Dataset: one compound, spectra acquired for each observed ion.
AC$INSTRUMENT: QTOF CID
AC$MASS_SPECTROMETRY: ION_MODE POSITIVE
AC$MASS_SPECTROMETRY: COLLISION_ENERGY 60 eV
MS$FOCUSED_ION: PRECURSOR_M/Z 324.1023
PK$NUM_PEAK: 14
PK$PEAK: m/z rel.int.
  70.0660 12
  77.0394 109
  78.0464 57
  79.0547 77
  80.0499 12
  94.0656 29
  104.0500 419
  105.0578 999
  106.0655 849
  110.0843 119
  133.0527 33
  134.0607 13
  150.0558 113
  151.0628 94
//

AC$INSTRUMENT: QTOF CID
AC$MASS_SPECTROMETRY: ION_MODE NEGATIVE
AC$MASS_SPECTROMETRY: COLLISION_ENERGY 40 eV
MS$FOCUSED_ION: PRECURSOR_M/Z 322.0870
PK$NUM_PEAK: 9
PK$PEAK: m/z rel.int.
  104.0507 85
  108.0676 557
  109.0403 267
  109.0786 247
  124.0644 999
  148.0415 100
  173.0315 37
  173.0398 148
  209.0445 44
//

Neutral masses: 323.0950 from 324.1023 as [M+H]+, 323.0943 from 322.0870 as [M-H]-.
FORMULA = C14H17N3O4S
FRAGMENTS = from the [M+H]+ precursor, 150.0558 C8H8NO2+, 110.0843 C6H10N2+, 106.0655 C7H8N+, 105.0578 C7H7N+, 104.0500 C7H6N+
NAME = 2-methyl-5-[2-(propan-2-yl)-1H-imidazole-4-sulfonamido]benzoic acid
SMILES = Cc1ccc(NS(=O)(=O)c2c[nH]c(C(C)C)n2)cc1C(=O)O
